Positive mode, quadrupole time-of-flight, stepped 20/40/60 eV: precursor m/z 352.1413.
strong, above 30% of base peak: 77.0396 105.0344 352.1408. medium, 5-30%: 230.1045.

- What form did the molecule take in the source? [M+H]+
- Which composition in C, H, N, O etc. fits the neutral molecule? C18H17N5O3
- Compound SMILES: O=C(c1ccccc1)N1CCC(Cn2c(-c3ncccn3)noc2=O)C1
